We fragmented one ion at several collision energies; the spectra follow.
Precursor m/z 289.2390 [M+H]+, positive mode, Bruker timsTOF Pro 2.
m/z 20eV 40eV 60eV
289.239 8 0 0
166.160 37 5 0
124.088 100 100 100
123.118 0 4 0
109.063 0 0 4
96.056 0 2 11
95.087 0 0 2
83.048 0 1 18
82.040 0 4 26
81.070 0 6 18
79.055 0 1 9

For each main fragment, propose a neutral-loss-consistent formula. 166.160 C11H20N+; 124.088 C6H10N3+; 96.056 C4H6N3+; 83.048 C3H5N3+; 82.040 C3H4N3+; 81.070 C6H9+. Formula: C17H28N4. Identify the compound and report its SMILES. c1(C(C)NCC2C(C)=CCCC2C)nnc2n1CCCC2.
